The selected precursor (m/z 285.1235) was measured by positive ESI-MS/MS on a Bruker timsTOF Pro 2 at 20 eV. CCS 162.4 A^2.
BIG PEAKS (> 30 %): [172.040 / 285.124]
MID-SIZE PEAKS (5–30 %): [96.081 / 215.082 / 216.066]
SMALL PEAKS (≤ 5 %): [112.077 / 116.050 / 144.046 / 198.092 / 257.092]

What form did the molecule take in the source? [M+H]+
Monoisotopic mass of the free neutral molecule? 284.1161
Annotated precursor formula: C16H17N2O3+
MS2 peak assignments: 216.066 C12H10NO3+, 215.082 C12H11N2O2+, 172.040 C10H6NO2+, 144.046 C9H6NO+, 96.081 C6H10N+
Determine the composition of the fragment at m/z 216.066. C12H10NO3+
Single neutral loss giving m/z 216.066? C4H7N
Which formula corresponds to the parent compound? C16H16N2O3
How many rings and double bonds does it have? 10
Substructures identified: amide; benzene ring; morpholine
Resolved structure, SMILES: O=C(c1ocnc1-c1ccccc1)N1CCOCC12CC2
